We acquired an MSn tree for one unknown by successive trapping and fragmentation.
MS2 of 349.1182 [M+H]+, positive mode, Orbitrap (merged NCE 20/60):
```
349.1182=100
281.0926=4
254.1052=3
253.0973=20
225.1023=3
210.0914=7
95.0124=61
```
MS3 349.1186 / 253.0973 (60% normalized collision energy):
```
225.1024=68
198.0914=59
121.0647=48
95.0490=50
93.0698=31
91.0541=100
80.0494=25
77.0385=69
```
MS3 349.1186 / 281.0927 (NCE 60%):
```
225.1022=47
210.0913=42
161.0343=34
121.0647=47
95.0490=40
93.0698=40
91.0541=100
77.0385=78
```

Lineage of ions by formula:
C20H17N2O4+, minus C5H4O2 gives C15H13N2O2+
C20H17N2O4+, minus C4H4O gives C16H13N2O3+
FORMULA: C20H16N2O4
SMILES: Cc1cc(C)c2oc(-c3cc(NC(=O)c4ccco4)ccc3O)nc2c1
